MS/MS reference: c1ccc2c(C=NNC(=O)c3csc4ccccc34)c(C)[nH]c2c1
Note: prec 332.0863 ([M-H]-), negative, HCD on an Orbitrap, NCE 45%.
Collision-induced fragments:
strong (>30%): 155.0608 [C10H7N2-]
medium (5-30%): 41.9980 [CNO-] 130.0656 [C9H8N-] 157.0765 [C10H9N2-]
weak (<5%): 154.0531 [C10H6N2-] 176.0166 [C9H6NOS-]
